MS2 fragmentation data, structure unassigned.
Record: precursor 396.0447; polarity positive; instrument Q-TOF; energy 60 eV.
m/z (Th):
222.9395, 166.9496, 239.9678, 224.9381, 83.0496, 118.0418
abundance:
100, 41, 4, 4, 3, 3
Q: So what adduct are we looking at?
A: [M+H]+
Q: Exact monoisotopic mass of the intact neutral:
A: 395.0368
Q: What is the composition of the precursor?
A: C17H19BrNO5+
Q: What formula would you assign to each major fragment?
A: 239.9678 C9H7BrNO2+; 222.9395 C9H4BrO2+; 166.9496 C7H4Br+
Q: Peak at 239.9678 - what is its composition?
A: C9H7BrNO2+
Q: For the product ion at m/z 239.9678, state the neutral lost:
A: C8H12O3
Q: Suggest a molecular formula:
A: C17H18BrNO5
Q: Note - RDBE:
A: 9
Q: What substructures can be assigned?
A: carboxylic acid; amide; benzene ring; furan; aryl bromide
Q: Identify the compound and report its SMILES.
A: O=C(O)CCN(C(=O)c1cc2cc(Br)ccc2o1)C1CCOCC1
